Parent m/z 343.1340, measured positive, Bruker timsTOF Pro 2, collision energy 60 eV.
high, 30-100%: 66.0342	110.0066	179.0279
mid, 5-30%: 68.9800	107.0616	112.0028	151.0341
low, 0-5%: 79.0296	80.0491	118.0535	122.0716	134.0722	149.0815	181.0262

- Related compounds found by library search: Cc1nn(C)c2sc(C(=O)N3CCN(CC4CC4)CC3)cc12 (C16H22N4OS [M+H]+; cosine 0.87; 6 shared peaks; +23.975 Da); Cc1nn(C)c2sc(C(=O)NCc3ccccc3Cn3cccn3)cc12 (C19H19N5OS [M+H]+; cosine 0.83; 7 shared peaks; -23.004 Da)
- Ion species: [M+H]+
- Candidate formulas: C17H24Cl2N2O (+0.5 ppm), C16H18N6OS (+1.3 ppm), C15H28ClFOS2 (+3.8 ppm), C21H15FN4 (-3.9 ppm), C13H19ClF4N4 (+9.6 ppm); 73 CHNOPSFCl formulas within 10 ppm
- Molecular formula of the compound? C16H18N6OS
- MS2 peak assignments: 179.0279 C8H7N2OS+, 151.0341 C7H7N2S+, 107.0616 C6H7N2+, 79.0296 C4H3N2+, 66.0342 C4H4N+
- Give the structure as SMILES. n1(C)nc(C)c2cc(C(=O)N3CCN(c4ncccn4)CC3)sc21
